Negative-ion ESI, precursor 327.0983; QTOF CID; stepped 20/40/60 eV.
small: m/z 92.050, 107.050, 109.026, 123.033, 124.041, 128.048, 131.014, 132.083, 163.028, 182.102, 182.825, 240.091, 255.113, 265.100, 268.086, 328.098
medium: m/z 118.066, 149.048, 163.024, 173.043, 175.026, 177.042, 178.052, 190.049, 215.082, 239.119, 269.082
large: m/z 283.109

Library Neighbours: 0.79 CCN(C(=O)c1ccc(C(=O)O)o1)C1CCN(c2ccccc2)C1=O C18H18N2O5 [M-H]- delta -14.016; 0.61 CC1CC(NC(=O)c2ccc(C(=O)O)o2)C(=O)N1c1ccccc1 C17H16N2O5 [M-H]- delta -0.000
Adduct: [M-H]-
Candidate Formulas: C17H16N2O5 (-1.1 ppm), C10H13F5N6O (-4.6 ppm), C15H15F3N2O3 (+6.4 ppm); 70 CHNOPSFCl formulas within 10 ppm
Formula: C17H16N2O5
Precursor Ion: C17H15N2O5-
Groups: carboxylic acid; amide; lactam; benzene ring; furan
Smiles: CN(C(=O)c1ccc(C(=O)O)o1)C1CCN(c2ccccc2)C1=O
